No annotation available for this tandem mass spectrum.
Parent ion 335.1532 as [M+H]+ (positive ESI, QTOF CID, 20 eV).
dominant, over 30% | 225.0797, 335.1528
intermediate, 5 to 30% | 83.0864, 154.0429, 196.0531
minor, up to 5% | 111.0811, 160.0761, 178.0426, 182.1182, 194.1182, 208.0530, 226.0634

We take [M+H]+, so the intact neutral weighs 335.1532 - 1.0073 = 334.1459 Da.
Of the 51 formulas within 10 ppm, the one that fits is C18H23ClN2O2 (+3.3 ppm, RDBE 8).
Assign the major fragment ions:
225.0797 C11H14ClN2O+, loss of C7H10O
208.0530 C11H11ClNO+, loss of C7H13NO
196.0531 C10H11ClNO+, loss of C8H13NO
154.0429 C8H9ClN+, loss of C10H15NO2
83.0864 C6H11+, loss of C12H13ClN2O2
Observed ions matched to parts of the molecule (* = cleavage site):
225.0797 *N1CC(C(=O)Nc2cc(C)ccc2Cl)C1
208.0530 *CC(C*)C(=O)Nc1cc(C)ccc1Cl
83.0864 *C1CCCCC1
The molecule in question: N-(2-chloro-5-methylphenyl)-1-cyclohexanecarbonylazetidine-3-carboxamide (C18H23ClN2O2), SMILES Cc1ccc(Cl)c(NC(=O)C2CN(C(=O)C3CCCCC3)C2)c1.
